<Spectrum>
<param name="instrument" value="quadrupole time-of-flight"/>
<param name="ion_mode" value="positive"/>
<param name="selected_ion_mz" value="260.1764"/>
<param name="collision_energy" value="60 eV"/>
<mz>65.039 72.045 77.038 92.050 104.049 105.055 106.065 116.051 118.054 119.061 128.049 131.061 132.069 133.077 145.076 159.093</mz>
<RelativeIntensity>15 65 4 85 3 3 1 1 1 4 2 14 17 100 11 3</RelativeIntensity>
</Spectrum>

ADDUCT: [M+H]+
FORMULA: C15H21N3O
SMILES: CCC(C)NC(=O)CCn1c(C)nc2ccccc21
